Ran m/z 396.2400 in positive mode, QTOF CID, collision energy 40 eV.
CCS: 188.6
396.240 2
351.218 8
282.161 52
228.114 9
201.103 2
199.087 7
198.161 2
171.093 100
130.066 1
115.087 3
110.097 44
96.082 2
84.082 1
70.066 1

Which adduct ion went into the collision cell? [M+H]+
Exact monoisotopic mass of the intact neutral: 395.2321
Molecular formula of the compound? C22H29N5O2
Detected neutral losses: CH3NO (formamide (or NH3 + CO)) to 351.218
Unsaturation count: 11
What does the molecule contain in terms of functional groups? amide; tertiary amine; benzene ring; piperidine; pyrrolidine; pyrazole
Tentative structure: Cc1nn(CC(=O)N2CCC(N3CCCC3C(N)=O)CC2)cc1-c1ccccc1
